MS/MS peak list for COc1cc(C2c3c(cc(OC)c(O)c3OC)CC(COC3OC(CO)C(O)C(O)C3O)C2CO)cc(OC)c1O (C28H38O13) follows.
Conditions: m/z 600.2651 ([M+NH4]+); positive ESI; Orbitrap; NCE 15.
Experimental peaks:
249.1122 | 100 <C14H17O4+> / 267.1227 | 59 <C14H19O5+> / 251.1278 | 10 <C14H19O4+>
